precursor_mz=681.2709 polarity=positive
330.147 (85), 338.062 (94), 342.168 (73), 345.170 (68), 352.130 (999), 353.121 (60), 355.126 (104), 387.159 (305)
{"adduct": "[2M+Na]+", "formula": "C14H23N3O4S", "fragments": "352.130 C14H23N3NaO4S+", "instrument": "Bruker timsTOF Pro 2", "collision_energy": "40 eV", "ccs": "240.5"}
